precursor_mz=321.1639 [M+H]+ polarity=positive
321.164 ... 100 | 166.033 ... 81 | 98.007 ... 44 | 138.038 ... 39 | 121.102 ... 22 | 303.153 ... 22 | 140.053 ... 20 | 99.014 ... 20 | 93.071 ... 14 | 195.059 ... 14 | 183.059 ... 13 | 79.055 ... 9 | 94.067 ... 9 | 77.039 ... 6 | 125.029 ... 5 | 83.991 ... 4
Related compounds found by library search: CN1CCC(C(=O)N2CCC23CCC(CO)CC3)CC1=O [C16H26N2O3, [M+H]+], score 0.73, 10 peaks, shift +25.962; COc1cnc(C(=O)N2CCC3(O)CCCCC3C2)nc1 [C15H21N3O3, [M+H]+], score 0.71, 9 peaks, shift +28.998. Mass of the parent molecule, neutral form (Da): 320.1558. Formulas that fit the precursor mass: C15H18F2N6 (+1.6 ppm), C17H24N2O2S (+2.4 ppm), C9H23ClF2N6O2 (+8.5 ppm), C17H21FN2O3 (+9.4 ppm), C14H25F5S (-9.6 ppm); 35 CHNOPSFCl formulas within 10 ppm. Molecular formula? C17H24N2O2S. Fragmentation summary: 303.153 C17H23N2OS+; 166.033 C8H8NOS+; 140.053 C7H10NS+; 138.038 C7H8NS+; 121.102 C9H13+; 99.014 C4H5NS+; 98.007 C4H4NS+; 93.071 C7H9+. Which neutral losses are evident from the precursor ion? H2O (water) to 303.153. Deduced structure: O=C(NCCC1CCC2(CCC2)O1)c1cnc(CC2CC2)s1. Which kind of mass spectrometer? Bruker timsTOF Pro 2. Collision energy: 20/40/60 eV combined. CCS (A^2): 183.2.
